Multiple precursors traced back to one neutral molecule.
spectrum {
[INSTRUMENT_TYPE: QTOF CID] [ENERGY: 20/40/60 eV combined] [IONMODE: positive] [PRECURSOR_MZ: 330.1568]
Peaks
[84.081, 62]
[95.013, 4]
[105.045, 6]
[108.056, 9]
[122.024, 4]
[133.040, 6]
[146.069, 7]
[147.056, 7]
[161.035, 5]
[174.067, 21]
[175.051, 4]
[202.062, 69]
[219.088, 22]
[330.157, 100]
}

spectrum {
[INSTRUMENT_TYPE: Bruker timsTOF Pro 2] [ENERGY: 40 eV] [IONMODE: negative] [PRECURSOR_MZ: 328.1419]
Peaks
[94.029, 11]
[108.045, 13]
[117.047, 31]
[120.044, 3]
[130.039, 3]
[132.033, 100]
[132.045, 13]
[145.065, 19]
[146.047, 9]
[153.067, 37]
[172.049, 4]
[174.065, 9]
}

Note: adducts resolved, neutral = 329.1495 from 330.1568 as [M+H]+, 329.1492 from 328.1419 as [M-H]-.
Neutral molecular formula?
C16H19N5O3
MS2 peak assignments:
from the [M-H]- precursor, 153.067 C7H9N2O2-, 117.047 C7H5N2-, 108.045 C6H6NO-, 94.029 C5H4NO-
Structural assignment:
Cn1cc(-n2cc(C(=O)NC3CCCCNC3=O)ccc2=O)cn1
Compound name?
1-(1-methyl-1H-pyrazol-4-yl)-6-oxo-N-(2-oxoazepan-3-yl)-1,6-dihydropyridine-3-carboxamide
